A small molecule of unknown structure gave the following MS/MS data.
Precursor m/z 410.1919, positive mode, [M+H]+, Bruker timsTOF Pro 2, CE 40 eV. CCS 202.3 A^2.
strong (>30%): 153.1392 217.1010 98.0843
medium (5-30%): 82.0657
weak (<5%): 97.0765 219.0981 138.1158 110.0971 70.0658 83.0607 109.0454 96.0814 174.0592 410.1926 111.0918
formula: C20H28FN3O3S
smiles: O=C(CN1CCN(C2CCS(=O)(=O)C2)CC1)N(Cc1ccccc1F)C1CC1
